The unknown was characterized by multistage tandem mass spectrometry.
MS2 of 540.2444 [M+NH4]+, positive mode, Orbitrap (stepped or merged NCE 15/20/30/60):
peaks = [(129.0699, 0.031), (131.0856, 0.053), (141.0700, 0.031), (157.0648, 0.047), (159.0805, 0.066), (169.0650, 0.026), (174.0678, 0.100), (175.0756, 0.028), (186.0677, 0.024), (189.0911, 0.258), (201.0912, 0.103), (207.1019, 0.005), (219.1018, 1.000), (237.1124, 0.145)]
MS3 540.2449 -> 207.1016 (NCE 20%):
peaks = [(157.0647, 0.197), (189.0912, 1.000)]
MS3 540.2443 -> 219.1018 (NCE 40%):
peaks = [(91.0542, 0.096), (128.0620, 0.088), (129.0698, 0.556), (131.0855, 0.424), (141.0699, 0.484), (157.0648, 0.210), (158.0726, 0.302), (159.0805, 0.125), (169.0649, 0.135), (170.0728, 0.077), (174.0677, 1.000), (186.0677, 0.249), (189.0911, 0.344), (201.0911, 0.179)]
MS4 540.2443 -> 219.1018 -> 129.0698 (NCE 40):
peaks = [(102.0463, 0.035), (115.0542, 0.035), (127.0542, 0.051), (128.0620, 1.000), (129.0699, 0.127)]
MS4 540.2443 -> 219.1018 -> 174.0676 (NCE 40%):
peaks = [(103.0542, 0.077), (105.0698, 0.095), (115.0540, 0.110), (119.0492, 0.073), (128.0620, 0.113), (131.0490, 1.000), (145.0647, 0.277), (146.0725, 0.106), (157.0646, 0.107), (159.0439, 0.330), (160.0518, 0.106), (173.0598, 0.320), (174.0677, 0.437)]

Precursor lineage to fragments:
C26H38NO11+ -(C14H23NO8)-> C12H15O3+
C26H38NO11+ -(C13H23NO8)-> C13H15O3+ -(C3H6O3)-> C10H9+
C26H38NO11+ -(C13H23NO8)-> C13H15O3+ -(C2H5O)-> C11H10O2+
Molecular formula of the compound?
C26H34O11
Biosynthetic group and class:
Shikimates and Phenylpropanoids > Lignans
Predicted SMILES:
COc1cc(C2c3cc(O)c(OC)cc3CC(CO)C2COC2OC(CO)C(O)C(O)C2O)ccc1O
Annotated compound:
Isolariciresinol 9'-O-glucoside
Which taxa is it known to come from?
Sedum sarmentosum, Eucalyptus globulus and 2 more
